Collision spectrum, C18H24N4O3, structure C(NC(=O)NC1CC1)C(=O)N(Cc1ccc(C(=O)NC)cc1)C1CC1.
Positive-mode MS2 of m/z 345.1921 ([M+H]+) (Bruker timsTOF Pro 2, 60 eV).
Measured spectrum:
dominant [> 30 %]: [120.081 [C8H10N+]]
intermediate [5–30 %]: [148.076 [C9H10NO+], 118.042, 91.054 [C7H7+], 90.047 [C7H6+]]
minor [≤ 5 %]: [107.049 [C7H7O+], 77.038 [C6H5+], 119.074 [C8H9N+]]
Collision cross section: 176.2
